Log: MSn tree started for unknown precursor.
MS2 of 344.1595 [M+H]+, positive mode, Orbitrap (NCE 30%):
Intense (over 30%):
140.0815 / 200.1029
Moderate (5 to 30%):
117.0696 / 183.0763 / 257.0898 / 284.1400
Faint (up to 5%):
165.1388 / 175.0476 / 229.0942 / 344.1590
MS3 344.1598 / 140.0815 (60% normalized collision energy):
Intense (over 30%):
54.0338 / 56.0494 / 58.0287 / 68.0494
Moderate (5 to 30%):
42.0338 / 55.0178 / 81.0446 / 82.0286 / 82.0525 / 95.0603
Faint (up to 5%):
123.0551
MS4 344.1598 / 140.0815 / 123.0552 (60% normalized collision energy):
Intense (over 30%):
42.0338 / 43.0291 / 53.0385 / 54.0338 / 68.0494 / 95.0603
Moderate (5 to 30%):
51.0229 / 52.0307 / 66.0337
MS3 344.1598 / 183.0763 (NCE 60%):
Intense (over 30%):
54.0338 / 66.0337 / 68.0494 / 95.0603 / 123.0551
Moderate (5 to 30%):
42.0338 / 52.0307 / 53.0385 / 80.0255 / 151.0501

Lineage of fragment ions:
C18H22N3O4+, minus C12H12O3 gives C6H10N3O+, minus H3N gives C6H7N2O+
C18H22N3O4+, minus C10H11NO gives C8H11N2O3+
FORMULA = C18H21N3O4
SMILES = COC(=O)C(Cc1c[nH]n(C)c1=O)NC(=O)C1Cc2ccccc2C1
